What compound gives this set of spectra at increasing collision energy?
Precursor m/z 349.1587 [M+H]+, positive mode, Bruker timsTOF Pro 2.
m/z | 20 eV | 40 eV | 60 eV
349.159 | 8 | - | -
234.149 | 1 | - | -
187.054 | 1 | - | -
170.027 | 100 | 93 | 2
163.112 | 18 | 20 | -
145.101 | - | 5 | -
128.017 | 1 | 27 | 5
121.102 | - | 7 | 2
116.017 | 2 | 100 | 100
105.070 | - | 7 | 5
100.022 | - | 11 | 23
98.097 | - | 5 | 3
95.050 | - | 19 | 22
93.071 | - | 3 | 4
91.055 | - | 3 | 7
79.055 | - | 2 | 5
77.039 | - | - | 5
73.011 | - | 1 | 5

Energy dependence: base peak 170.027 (C7H8NO2S+) at low CE -> 116.017 (C4H6NOS+) at high CE.
Formula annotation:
C18H24N2O3S
Proposed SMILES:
c1sc(=O)n(CCC(=O)N2CCCCCC2c2ccc(C)o2)c1C
